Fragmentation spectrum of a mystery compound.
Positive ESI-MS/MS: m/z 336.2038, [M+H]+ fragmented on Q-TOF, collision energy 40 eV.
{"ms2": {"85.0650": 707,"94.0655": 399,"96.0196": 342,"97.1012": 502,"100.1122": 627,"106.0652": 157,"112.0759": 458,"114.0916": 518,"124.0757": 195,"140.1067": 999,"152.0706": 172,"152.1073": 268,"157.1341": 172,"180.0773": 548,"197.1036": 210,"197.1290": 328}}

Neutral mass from [M+H]+: 336.2038 - 1.0073 = 335.1965 Da.
Formula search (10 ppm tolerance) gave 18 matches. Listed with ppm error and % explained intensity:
C16H25N5O3 +2.3 ppm, 100%
C11H26ClN9O +4.9 ppm, 92%
C11H23F2N9O -8.5 ppm, 100%
C14H24F3N5O +9.6 ppm, 100%
Candidate C16H25N5O3 preferred (+2.3 ppm, RDBE 7); candidates such as C11H23F2N9O achieve the same coverage only with more heteroatom kinds.
Going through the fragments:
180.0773 C8H10N3O2+, loss of C8H16N2O
140.1067 C8H14NO+, loss of C8H12N4O2
114.0916 C6H12NO+, loss of C10H14N4O2
100.1122 C6H14N+, loss of C10H12N4O3
85.0650 C5H9O+, loss of C11H17N5O2
Suggested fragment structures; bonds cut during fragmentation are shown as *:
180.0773 *C(=O)c1cn(C2CCOCC2)nn1
140.1067 *C1C(=O)NCC1(CC)CC
100.1122 *NCC(*)(CC)CC
85.0650 *C1CCOCC1
What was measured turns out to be CCC1(CC)CNC(=O)C1NC(=O)c1cn(C2CCOCC2)nn1, i.e. C16H25N5O3.
